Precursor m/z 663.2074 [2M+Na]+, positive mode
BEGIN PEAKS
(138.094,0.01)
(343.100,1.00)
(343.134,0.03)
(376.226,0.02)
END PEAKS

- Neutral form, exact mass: 320.1096
- Candidate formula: C12H15F3N4O3
- Unsaturation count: 6
- Structure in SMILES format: O=C(O)c1cc(NC(=O)C2CCCN(CC(F)(F)F)C2)n[nH]1
- MS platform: Bruker timsTOF Pro 2
- Energy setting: stepped 20/40/60 eV
- Collision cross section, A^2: 257.1
